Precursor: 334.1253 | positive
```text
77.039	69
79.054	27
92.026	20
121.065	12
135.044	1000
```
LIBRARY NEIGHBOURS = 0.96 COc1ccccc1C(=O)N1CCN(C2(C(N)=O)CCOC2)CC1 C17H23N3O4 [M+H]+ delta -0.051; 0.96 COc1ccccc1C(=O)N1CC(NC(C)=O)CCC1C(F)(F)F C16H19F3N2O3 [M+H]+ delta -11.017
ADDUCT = [M+H]+
FORMULA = C18H17F2NO3
DIAGNOSTIC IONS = 135.044 = methylenedioxybenzyl or methoxybenzoyl; 77.039 = phenyl
SMILES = C1(O)CC(c2cc(F)ccc2F)N(C(=O)c2ccccc2OC)C1
INSTRUMENT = Bruker timsTOF Pro 2
COLLISION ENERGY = 40 eV
CCS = 165.0
